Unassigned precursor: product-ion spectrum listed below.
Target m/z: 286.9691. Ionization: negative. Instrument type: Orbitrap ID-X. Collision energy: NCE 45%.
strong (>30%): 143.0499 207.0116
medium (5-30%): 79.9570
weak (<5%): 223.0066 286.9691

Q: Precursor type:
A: [M-H]-
Q: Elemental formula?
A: C10H8O6S2
Q: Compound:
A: 1,5-NAPHTHALENEDISULFONIC ACID
Q: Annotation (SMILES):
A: O=S(=O)(O)c1cccc2c(S(=O)(=O)O)cccc12
